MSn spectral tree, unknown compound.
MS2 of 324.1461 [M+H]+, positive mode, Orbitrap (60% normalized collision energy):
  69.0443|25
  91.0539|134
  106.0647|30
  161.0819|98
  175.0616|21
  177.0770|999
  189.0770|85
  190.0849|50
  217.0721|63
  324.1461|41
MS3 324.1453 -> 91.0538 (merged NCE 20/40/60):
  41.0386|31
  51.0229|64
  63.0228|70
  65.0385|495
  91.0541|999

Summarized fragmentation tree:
C17H18N5O2+ -(C10H11N5O2)-> C7H7+
Formula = C17H17N5O2
Smiles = c1ccccc1CNC(=O)Cn1cnc2nc3n(c2c1=O)CCC3
Name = N-benzyl-2-(4-oxo-4,6,7,8-tetrahydro-3H-pyrrolo[2,1-f]purin-3-yl)acetamide
